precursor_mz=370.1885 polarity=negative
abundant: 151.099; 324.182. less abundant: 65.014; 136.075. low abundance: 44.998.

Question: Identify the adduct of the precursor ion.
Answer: [M+HCOO]-
Question: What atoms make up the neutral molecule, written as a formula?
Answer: C18H23N5O
Question: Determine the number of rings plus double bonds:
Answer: 10
Question: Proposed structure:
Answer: Cc1cc(NC(=O)NC2Cc3ccccc3C2C)c(N(C)C)nn1
Question: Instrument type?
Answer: Orbitrap ID-X, MSn scans merged into one pseudo-MS2
Question: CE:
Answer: NCE 15/20/40/60 merged
